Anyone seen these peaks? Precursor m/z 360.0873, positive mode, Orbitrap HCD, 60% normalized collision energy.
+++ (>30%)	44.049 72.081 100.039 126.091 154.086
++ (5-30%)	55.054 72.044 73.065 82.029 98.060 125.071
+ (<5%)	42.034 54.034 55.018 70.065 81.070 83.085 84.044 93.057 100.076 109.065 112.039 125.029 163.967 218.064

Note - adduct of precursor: [M+H]+
Formula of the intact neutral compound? C15H19Cl2N3O3
Functional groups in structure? amide; lactam; pyridine; aryl chloride
Elucidated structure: CN1CC(C(=O)NC(C)(C)COc2ncc(Cl)cc2Cl)CC1=O
